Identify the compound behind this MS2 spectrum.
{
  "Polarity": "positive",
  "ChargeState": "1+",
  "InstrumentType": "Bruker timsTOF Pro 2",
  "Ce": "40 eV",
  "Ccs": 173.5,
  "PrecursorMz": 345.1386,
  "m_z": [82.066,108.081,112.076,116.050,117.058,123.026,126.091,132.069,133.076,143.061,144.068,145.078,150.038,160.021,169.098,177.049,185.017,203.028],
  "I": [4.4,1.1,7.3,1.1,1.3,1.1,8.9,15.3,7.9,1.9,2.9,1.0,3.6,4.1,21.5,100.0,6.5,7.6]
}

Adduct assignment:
[M+H]+
Formula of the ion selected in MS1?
C17H21N4O2S+
Single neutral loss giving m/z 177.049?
C8H12N2O2
Chemical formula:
C17H20N4O2S
What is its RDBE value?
10
Annotation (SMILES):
n1scc(NC(=O)NCCC2CC(=O)N(C)C2)c1-c1ccccc1
